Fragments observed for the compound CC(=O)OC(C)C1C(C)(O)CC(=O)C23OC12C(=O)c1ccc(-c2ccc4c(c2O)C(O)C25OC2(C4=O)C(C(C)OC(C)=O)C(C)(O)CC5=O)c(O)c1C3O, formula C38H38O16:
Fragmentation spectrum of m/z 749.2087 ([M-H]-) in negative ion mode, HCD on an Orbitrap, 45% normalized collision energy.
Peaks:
59.0135:100[C2H3O2-] 87.0084:57 83.0499:26[C5H7O-] 253.0491:21[C15H9O4-] 83.0135:20[C4H3O2-] 415.0816:20[C24H15O7-] 629.1651:20[C34H29O12-] 406.1052:17[C23H18O7-]
